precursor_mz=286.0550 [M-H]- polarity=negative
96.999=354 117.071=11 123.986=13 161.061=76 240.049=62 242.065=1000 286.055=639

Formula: C15H13NO3S
Precursor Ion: C15H12NO3S-
Smiles: s1ccc(C(=O)O)c1NC(=O)c1ccc2c(c1)CCC2
Instrument: Bruker timsTOF Pro 2
Collision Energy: stepped 20/40/60 eV
